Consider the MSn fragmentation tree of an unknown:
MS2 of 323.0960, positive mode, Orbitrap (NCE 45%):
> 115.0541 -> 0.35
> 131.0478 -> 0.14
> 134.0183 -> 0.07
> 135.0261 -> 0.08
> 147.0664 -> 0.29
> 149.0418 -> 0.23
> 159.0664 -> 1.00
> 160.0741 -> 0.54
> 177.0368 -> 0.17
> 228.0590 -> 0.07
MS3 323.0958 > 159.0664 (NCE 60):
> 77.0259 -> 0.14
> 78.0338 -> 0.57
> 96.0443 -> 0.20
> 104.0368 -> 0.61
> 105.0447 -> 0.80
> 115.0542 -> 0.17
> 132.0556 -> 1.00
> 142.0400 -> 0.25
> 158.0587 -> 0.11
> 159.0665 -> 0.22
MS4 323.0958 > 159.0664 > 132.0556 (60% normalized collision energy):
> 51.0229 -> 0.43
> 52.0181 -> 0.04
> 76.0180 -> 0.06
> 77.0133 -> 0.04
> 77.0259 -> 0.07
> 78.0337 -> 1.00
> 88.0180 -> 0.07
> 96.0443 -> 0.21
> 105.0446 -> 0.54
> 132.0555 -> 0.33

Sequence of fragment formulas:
C17H15N4OS+ -(C9H8OS)-> C8H7N4+ -(CHN)-> C7H6N3+
adduct	[M+H]+
formula	C17H14N4OS
smiles	c12cccnc1ncnc2NCC(c1ccsc1)c1ccco1
